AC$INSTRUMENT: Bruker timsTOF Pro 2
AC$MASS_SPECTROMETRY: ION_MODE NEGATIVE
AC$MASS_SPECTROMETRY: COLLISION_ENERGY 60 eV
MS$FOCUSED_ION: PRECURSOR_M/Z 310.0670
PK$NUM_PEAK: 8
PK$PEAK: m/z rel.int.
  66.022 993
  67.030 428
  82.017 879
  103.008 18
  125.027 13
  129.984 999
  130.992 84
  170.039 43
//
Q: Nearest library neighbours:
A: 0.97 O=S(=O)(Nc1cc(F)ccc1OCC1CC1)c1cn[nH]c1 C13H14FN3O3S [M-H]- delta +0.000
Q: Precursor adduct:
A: [M-H]-
Q: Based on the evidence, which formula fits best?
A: C13H14FN3O3S
Q: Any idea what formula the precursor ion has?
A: C13H13FN3O3S-
Q: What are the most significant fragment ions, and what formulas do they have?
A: 130.992 C3H3N2O2S-; 129.984 C3H2N2O2S-; 67.030 C3H3N2-; 66.022 C3H2N2-
Q: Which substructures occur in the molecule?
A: aniline nitrogen, sulfonamide, benzene ring, pyrazole, aryl fluoride
Q: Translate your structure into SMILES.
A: O=S(=O)(Nc1ccc(F)cc1OCC1CC1)c1cn[nH]c1
